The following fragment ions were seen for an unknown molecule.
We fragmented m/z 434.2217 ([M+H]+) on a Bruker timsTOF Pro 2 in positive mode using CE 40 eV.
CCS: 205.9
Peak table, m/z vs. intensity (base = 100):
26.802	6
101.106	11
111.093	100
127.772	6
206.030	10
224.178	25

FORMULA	C21H31N5O3S
SMILES	NC(=O)CSc1ccccc1NC(=O)CN1CCN(CC(=O)N2CCCCC2)CC1
